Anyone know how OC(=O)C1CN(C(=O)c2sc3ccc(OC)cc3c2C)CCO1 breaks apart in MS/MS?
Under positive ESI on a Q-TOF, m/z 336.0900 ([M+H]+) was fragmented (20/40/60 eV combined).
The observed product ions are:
205.0323;100[C11H9O2S+]  134.0190;27[C8H6S+]  177.0374;20[C10H9OS+]  162.0138;12[C9H6OS+]  207.0296;6  336.0906;5[C16H18NO5S+]
CCS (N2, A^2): 174.9
